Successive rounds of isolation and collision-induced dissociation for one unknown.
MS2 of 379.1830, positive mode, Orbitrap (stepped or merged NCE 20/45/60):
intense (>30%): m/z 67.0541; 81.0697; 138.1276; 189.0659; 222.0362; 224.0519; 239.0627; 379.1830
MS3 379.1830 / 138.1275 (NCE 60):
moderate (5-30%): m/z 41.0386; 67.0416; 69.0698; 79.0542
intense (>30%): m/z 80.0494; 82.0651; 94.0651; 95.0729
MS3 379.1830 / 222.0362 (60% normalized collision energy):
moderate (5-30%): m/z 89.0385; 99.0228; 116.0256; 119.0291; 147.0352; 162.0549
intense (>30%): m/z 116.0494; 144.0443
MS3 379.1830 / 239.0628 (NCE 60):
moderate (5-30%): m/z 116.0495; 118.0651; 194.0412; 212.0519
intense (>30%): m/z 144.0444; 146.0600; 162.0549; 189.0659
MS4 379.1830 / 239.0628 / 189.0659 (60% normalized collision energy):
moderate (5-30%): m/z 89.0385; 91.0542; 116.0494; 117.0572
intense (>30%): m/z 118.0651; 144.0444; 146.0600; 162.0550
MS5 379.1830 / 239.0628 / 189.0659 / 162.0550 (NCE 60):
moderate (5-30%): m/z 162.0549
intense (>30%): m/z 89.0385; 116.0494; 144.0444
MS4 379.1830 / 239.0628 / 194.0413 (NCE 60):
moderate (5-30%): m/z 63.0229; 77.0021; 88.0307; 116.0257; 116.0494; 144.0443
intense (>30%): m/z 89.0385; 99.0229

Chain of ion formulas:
C20H25F2N2O3+, minus C11H9F2NO3 gives C9H16N+
C20H25F2N2O3+, minus C9H19NO gives C11H6F2NO2+
C20H25F2N2O3+, minus C9H16O gives C11H9F2N2O2+, minus CF2 gives C10H9N2O2+, minus CHN gives C9H8NO2+
C20H25F2N2O3+, minus C9H16O gives C11H9F2N2O2+, minus CH3NO gives C10H6F2NO+
1. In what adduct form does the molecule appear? [M+H]+
2. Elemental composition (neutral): C20H24F2N2O3
3. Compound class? Quinoline carboxamides
4. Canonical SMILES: c1c(OC(F)F)ccc2cc(C(=O)NC3CCC(C(C)(C)O)CC3)cnc12
5. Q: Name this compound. HPGDS inhibitor 2
